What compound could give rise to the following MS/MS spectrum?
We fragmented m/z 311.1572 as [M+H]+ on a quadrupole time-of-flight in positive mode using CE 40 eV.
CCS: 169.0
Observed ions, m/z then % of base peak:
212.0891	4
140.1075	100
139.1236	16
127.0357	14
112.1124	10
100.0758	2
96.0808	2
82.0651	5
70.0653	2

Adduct [M+H]+ -> M = 311.1572 - 1.0073 = 310.1499 Da
Mass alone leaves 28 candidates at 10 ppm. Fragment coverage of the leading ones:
C11H18N8O3 -0.8 ppm, 91%
C16H20F2N2O2 +2.1 ppm, 100%
C10H22N4O7 +3.5 ppm, 91%
C9H17F3N8O +7.0 ppm, 100%
Both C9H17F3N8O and C16H20F2N2O2 rationalize the MS/MS pattern to the same extent, and the correct formula is C16H20F2N2O2 (+2.1 ppm, RDBE 7).
Annotated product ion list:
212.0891 C11H12F2NO+, loss of C5H9NO
140.1075 C8H14NO+, loss of C8H7F2NO
139.1236 C8H15N2+, loss of C8H6F2O2
127.0357 C7H5F2+, loss of C9H16N2O2
112.1124 C7H14N+, loss of C9H7F2NO2
82.0651 C5H8N+, loss of C11H13F2NO2
Give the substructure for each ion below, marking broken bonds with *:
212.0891 *C(C)CNC(=O)Cc1cccc(F)c1F
140.1075 *CC(C)N1CCCCC1=O
127.0357 *Cc1cccc(F)c1F
Output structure CC(CNC(=O)Cc1cccc(F)c1F)N1CCCCC1=O, formula C16H20F2N2O2.
